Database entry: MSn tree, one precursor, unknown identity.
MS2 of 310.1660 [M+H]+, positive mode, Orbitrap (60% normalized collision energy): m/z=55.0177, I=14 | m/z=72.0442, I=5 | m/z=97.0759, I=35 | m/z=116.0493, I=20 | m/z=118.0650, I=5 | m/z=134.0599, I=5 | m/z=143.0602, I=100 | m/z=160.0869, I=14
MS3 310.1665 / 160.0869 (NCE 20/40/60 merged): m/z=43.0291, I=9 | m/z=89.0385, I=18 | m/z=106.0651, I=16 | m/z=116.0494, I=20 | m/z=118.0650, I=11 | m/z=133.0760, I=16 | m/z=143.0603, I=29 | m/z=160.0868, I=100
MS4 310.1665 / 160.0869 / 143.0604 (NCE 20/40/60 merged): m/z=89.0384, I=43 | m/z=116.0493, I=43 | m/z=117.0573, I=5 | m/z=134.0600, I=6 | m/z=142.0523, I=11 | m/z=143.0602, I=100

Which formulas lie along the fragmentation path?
C17H20N5O+, minus C8H10N2O gives C9H10N3+, minus H3N gives C9H7N2+
1. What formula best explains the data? C17H19N5O
2. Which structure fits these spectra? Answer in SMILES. Cc1cc(C)n(CCC(=O)NN=Cc2c[nH]c3ccccc23)n1
